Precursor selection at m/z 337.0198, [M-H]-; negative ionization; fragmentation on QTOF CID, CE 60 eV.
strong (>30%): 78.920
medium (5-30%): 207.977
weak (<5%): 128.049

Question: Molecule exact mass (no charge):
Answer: 338.0266
Question: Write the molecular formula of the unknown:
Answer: C14H15BrN2O3
Question: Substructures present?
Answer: amide, alcohol, benzene ring, indole, aryl bromide
Question: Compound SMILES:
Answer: C1(O)COCC1NC(=O)c1cc2c(C)ccc(Br)c2[nH]1
